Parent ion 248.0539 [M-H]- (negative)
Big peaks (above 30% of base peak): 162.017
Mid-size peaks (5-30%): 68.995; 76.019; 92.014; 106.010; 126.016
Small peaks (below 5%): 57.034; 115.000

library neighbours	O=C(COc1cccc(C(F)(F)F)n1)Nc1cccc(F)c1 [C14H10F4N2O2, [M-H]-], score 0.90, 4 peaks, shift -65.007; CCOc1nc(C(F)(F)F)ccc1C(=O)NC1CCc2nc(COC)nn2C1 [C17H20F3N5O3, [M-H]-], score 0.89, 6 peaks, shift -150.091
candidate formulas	C10H10F3NO3 (-0.4 ppm), C5H11ClF3N5O (+3.0 ppm), C13H9F2NO2 (+4.2 ppm), C13H12FNOS (-4.8 ppm); 11 CHNOPSFCl formulas within 5 ppm
formula	C10H10F3NO3
precursor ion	C10H9F3NO3-
smiles	CC(C)Oc1nc(C(F)(F)F)ccc1C(=O)O
instrument	Orbitrap ID-X
collision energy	NCE 60%
